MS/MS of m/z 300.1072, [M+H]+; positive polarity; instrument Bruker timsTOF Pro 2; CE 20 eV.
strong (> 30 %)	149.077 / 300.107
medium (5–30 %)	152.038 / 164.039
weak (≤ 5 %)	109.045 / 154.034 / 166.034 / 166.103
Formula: C14H18FNO3S
Precursor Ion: C14H19FNO3S+
Name: 2-(ethanesulfonyl)-1-[2-(3-fluorophenyl)pyrrolidin-1-yl]ethan-1-one
Smiles: CCS(=O)(=O)CC(=O)N1CCCC1c1cccc(F)c1
